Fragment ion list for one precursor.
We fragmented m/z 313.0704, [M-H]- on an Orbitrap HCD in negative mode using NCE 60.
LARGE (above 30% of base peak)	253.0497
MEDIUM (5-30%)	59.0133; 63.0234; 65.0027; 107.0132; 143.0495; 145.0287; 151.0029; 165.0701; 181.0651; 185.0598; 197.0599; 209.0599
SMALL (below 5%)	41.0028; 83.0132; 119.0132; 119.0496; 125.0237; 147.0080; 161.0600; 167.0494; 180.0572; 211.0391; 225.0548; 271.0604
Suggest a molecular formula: C17H14O6. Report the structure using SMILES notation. CC(=O)OC1C(=O)c2c(O)cc(O)cc2OC1c1ccccc1. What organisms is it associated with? Populus yunnanensis, Populus tristis, Populus trichocarpa, Populus szechuanica and 8 more.
